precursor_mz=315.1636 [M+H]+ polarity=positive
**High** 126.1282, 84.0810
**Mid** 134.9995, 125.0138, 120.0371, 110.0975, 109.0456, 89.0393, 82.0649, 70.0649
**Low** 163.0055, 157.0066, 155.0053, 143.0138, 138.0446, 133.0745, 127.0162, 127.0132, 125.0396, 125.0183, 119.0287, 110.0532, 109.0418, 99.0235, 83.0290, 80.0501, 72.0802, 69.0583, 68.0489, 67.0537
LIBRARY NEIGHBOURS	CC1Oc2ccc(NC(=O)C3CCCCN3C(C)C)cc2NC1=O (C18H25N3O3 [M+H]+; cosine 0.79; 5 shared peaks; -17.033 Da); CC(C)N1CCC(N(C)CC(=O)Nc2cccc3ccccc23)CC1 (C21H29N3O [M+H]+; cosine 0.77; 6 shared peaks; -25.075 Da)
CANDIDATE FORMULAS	C16H24ClFN2O (+0.7 ppm), C9H21ClF2N8 (+5.6 ppm), C17H27FS2 (+8.0 ppm); 31 CHNOPSFCl formulas within 10 ppm
FORMULA	C16H24ClFN2O
FRAGMENTS	126.1282 C8H16N+, 120.0371 C8H5F+, 110.0975 C7H12N+, 109.0456 C7H6F+, 84.0810 C5H10N+
RDBE	5
SMILES	CC(C)N1CCC(NC(CO)c2ccc(Cl)c(F)c2)CC1
NAME	2-(4-chloro-3-fluorophenyl)-2-{[1-(propan-2-yl)piperidin-4-yl]amino}ethan-1-ol
INSTRUMENT	Bruker timsTOF Pro 2
COLLISION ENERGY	60 eV
CCS	171.6
